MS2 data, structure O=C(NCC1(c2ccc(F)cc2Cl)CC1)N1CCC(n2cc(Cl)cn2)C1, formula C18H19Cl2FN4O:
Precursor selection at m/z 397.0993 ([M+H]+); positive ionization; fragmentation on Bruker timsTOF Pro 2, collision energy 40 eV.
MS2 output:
big peaks (above 30% of base peak) | 198.0440	172.0646	155.0381	148.0686 [C10H9F+]
mid-size peaks (5-30%) | 183.0379 [C10H9ClF+]	147.0612 [C10H8F+]	103.0067 [C3H4ClN2+]	143.0066 [C7H5ClF+]
CCS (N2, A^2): 180.4
